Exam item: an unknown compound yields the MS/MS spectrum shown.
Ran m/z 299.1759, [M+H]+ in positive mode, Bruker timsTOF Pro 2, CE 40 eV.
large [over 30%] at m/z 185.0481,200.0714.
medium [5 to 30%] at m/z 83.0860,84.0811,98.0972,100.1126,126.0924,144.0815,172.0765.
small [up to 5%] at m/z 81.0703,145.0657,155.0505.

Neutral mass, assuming [M+H]+: 299.1759 - 1.0073 = 298.1686 Da.
Note: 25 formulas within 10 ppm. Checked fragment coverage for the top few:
C11H22N8S -0.6 ppm, 84%
C18H22N2O2 +1.7 ppm, 100%
C10H26N4O4S +3.8 ppm, 88%
C13H23ClN6 +4.5 ppm, 91%
Assigning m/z 126.0924 as C7H12NO+ works for C18H22N2O2; the same peak has no subformula in C13H23ClN6.
Scoring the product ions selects C18H22N2O2 (mass error +1.7 ppm, RDBE 9).
Peak-by-peak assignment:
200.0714 C12H10NO2+, loss of C6H13N
185.0481 C11H7NO2+, loss of C7H16N
172.0765 C11H10NO+, loss of C7H13NO
126.0924 C7H12NO+, loss of C11H11NO
98.0972 C6H12N+, loss of C12H11NO2
84.0811 C5H10N+, loss of C13H13NO2; tetrahydropyridinium (piperidine type)
83.0860 C6H11+, loss of C12H12N2O2
Candidate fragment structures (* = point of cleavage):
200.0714 *C(=O)c1c[nH]cc1-c1ccccc1OC
185.0481 *Oc1ccccc1-c1c[nH]cc1C(*)=O
172.0765 *c1c[nH]cc1-c1ccccc1OC
126.0924 *C(=O)N1CCCC(C)C1
Spectrum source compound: COc1ccccc1-c1c[nH]cc1C(=O)N1CCCC(C)C1, C18H22N2O2.
